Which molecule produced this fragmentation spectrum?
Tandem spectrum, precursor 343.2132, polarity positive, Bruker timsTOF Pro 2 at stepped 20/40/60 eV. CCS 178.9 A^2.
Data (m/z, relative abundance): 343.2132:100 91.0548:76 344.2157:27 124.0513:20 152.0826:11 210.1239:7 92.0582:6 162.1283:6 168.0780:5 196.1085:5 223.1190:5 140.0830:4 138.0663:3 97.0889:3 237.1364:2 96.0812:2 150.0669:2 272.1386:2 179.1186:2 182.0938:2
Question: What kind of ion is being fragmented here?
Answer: [M+H]+
Question: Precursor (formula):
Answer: C19H27N4O2+
Question: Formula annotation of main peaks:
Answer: 210.1239 C10H16N3O2+, 162.1283 C11H16N+, 152.0826 C7H10N3O+, 124.0513 C5H6N3O+, 91.0548 C7H7+
Question: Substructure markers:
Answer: 91.0548 = benzyl/tropylium
Question: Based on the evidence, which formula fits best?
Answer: C19H26N4O2
Question: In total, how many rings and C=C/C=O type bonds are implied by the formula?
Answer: 9
Question: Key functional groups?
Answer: alcohol, tertiary amine, aniline nitrogen, benzene ring
Question: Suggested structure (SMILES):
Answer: n1cc(OCCO)nc(N2CCCN(Cc3ccccc3)CC2C)c1
